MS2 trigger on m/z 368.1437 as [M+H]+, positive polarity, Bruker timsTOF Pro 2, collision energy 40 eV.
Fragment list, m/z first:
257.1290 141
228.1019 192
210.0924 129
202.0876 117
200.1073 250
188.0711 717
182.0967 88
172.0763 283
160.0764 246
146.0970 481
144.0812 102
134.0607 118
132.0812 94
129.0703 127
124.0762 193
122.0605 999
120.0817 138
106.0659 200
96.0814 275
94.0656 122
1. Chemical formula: C20H21N3O2S
2. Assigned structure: O=C(Nc1cccc(CSc2ccccn2)c1)C1CC(=O)N(C2CC2)C1
